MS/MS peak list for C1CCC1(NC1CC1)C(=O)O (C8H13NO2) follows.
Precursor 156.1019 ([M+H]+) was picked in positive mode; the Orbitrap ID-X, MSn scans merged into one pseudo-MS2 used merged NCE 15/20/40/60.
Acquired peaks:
41.0385 ... 8, 42.0337 ... 5, 43.0176 ... 3, 53.0384 ... 21, 54.0337 ... 18, 55.0541 ... 10, 58.0650 ... 6, 70.0650 ... 23, 81.0336 ... 3, 82.0650 ... 52, 83.0491 ... 4, 98.0599 ... 3, 110.0964 ... 100, 128.1069 ... 8, 156.1019 ... 22
